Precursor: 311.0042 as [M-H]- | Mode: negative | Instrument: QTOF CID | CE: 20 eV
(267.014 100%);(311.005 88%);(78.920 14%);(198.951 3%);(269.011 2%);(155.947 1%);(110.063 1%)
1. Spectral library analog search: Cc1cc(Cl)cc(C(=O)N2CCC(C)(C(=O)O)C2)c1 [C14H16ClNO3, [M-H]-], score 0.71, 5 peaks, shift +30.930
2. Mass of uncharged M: 312.0110
3. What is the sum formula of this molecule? C12H13BrN2O3
4. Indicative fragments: 78.920 = bromide
5. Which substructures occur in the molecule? carboxylic acid, amide, pyridine, pyrrolidine, aryl bromide
6. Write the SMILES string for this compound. CC1(C(=O)O)CCN(C(=O)c2ccc(Br)cn2)C1
